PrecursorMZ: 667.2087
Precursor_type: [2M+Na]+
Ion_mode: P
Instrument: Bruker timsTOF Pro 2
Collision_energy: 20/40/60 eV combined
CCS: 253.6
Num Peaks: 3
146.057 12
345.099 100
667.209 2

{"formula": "C14H18N4O3S", "smiles": "COc1ccc(S(=O)(=O)N2CCCn3ncnc32)c(C)c1C", "name": "4-(4-methoxy-2,3-dimethylbenzenesulfonyl)-4H,5H,6H,7H-[1,2,4]triazolo[1,5-a]pyrimidine"}
